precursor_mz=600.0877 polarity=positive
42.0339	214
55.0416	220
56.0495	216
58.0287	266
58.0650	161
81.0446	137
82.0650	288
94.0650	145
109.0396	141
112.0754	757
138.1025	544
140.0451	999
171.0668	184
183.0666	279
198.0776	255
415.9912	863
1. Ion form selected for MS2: [M]+
2. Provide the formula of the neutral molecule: C24H24BrClN9O3+
3. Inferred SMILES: Cn1cnc([N+](=O)[O-])c1C[N+](C)(C)CC=CC(=O)Nc1cc2c(Nc3ccc(Cl)c(Br)c3)ncnc2cn1
4. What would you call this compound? Tarloxotinib
5. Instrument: Orbitrap ID-X, MSn scans merged into one pseudo-MS2
6. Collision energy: NCE 20/30/40/60 merged
